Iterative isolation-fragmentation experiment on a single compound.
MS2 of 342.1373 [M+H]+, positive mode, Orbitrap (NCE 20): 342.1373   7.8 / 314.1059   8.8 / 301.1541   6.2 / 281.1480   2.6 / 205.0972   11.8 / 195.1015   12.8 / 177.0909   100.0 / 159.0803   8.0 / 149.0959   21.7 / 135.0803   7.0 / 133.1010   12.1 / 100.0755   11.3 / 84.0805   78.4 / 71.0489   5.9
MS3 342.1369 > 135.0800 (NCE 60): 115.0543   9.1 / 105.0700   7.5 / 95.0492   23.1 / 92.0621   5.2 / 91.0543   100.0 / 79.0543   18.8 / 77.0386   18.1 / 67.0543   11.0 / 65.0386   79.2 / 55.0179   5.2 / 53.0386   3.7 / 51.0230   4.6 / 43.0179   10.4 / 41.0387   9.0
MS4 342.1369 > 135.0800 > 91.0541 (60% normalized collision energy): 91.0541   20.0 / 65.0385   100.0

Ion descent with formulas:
C16H24NO5S+ -(C7H13NO4S)-> C9H11O+ -(C2H4O)-> C7H7+
1. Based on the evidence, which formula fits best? C16H23NO5S
2. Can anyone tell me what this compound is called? 2-{2,4,6-trimethyl-3-[methyl(oxolan-3-yl)sulfamoyl]phenyl}acetic acid
3. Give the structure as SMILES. Cc1c(CC(=O)O)c(C)cc(C)c1S(=O)(=O)N(C)C1CCOC1
